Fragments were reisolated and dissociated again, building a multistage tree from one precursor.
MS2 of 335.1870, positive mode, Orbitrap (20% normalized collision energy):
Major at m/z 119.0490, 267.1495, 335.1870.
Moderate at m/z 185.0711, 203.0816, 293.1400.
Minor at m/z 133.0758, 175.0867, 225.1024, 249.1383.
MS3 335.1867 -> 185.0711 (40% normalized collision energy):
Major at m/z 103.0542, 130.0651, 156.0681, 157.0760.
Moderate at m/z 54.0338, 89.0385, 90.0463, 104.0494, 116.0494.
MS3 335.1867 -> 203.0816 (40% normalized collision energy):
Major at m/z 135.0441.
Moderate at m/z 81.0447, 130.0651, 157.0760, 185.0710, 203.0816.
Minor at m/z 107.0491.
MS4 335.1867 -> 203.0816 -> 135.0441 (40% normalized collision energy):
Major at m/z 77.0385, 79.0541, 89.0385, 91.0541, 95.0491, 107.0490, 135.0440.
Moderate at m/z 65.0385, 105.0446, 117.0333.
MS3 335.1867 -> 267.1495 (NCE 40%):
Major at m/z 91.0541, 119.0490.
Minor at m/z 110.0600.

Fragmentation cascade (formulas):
C20H23N4O+ -(C9H14N2)-> C11H9N2O+
C20H23N4O+ -(C3H4N2)-> C17H19N2O+
Q: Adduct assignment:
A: [M+H]+
Q: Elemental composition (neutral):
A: C20H22N4O
Q: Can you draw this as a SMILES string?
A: CC(C)N(Cc1ccccn1)C(=O)c1cccc(Cn2ccnc2)c1
